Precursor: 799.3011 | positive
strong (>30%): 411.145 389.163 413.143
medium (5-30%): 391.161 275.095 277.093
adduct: [2M+Na]+
neutral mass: 388.1554
formula: C21H25ClN2O3
rdbe: 10
smiles: CN(CC1CCCN1C(=O)C1(C)CCC1)C(=O)c1cc2cccc(Cl)c2o1
instrument: Bruker timsTOF Pro 2
collision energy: 40 eV
ccs: 277.1
